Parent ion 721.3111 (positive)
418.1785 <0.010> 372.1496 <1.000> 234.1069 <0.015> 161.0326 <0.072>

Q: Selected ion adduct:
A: [2M+Na]+
Q: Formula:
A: C18H21F2N3O2
Q: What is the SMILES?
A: Cc1cc(CNC(=O)N(Cc2cc(F)ccc2F)C2CCCC2)no1
Q: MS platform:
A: Bruker timsTOF Pro 2
Q: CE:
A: 20/40/60 eV combined
Q: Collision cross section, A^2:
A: 262.4
